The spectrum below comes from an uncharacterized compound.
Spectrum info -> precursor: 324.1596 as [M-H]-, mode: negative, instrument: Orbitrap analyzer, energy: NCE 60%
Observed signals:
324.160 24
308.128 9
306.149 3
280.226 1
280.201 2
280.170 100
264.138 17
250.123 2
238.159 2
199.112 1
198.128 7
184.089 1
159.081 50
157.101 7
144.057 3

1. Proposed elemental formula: C20H23NO3
2. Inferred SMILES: Cc1cc(C)c(-c2c(O)[nH]c3c(c2=O)C(=O)CC(C)(C)C3)c(C)c1
